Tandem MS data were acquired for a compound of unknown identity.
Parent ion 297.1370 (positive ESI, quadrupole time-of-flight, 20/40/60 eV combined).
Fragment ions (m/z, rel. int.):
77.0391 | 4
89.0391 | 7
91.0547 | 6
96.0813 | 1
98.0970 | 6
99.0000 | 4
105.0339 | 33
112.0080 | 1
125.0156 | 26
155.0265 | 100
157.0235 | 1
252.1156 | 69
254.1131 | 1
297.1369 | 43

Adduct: [M+H]+
Neutral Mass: 296.1292
Precursor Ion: C15H22ClN2O2+
Fragments: 252.1156 C14H19ClNO+, 155.0265 C8H8ClO+, 125.0156 C7H6Cl+, 105.0339 C7H5O+, 98.0970 C6H12N+, 91.0547 C7H7+, 89.0391 C7H5+, 77.0391 C6H5+
Neutral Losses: CH3NO (formamide (or NH3 + CO)) to 252.1156
Diagnostic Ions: 125.0156 = chlorobenzyl, 91.0547 = benzyl/tropylium, 77.0391 = phenyl
Formula: C15H21ClN2O2
Rdbe: 6
Groups: amide, methoxy, tertiary amine, benzene ring, piperidine, aryl chloride
Name: 1-[(2-chloro-3-methoxyphenyl)methyl]-2-methylpiperidine-2-carboxamide
Smiles: c1cc(CN2CCCCC2(C)C(N)=O)c(Cl)c(OC)c1
